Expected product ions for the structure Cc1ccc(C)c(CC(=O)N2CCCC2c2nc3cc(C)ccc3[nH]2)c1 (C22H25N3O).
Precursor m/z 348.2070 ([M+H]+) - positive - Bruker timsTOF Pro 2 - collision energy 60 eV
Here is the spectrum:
70.066=12(C4H8N+) 77.039=6(C6H5+) 79.055=5 91.055=12(C7H7+) 103.055=2(C8H7+)
104.063=3(C8H8+) 106.066=10 117.070=4(C9H9+) 118.053=3(C7H6N2+) 119.086=37(C9H11+)
133.077=81(C8H9N2+) 145.077=8(C9H9N2+) 146.084=8(C9H10N2+) 155.061=6(C10H7N2+) 169.077=13(C11H9N2+)
170.085=100(C11H10N2+) 173.108=6(C11H13N2+) 183.092=16(C12H11N2+) 185.108=60(C12H13N2+)
